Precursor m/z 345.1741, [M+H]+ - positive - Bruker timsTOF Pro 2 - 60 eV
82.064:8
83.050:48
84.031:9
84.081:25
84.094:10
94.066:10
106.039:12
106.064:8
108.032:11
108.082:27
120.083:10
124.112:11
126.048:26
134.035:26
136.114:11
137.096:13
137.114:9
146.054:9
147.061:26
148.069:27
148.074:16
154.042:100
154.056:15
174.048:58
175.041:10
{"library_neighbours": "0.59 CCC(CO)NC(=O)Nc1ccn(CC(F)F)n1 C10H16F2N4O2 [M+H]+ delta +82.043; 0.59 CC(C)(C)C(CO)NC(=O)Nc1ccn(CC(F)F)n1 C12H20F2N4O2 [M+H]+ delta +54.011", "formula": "C15H22F2N4O3", "smiles": "CC1(C)CN(C(=O)Nc2ccn(CC(F)F)n2)CC2(CCOC2)O1"}
